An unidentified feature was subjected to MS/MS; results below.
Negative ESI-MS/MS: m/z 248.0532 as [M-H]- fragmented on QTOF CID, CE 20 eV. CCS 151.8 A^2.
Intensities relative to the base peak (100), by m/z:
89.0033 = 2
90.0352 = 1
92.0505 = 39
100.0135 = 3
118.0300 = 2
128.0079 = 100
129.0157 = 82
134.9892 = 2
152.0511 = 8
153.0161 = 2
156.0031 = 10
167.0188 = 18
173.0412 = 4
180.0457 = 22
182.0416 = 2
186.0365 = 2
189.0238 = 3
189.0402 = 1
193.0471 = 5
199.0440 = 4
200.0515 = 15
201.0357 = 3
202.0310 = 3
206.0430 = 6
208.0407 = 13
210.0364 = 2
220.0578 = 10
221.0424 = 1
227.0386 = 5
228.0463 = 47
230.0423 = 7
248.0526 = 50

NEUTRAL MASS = 249.0601
PRECURSOR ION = C13H8F2NO2-
FORMULA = C13H9F2NO2
GROUPS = amide; phenol; benzene ring; aryl fluoride; alkyne
NAME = 2,4-difluoro-6-hydroxy-N,N-bis(prop-2-yn-1-yl)benzamide
SMILES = O=C(c1c(O)cc(F)cc1F)N(CC#C)CC#C
